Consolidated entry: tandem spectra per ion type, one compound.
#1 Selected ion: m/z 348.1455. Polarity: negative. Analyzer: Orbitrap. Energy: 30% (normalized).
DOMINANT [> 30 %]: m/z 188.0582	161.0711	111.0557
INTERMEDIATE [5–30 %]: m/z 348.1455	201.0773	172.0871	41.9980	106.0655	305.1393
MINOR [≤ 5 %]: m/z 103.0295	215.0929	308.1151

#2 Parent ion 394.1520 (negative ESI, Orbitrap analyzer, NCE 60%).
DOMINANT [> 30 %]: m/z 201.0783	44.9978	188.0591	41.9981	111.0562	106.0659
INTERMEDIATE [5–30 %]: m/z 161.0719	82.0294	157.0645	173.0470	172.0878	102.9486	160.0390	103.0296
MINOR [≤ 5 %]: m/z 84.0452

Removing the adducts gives 349.1528 from 348.1455 as [M-H]-; 349.1538 from 394.1520 as [M+HCOO]-.
Elemental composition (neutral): C19H19N5O2
Identify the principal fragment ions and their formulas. from the [M-H]- precursor, 201.0773 C10H9N4O-, 106.0655 C7H8N-, 41.9980 CNO-
Suggested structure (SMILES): n1cccc(-c2nn(CC(=O)Nc3ccccc3C)c(=O)n2C2CC2)c1
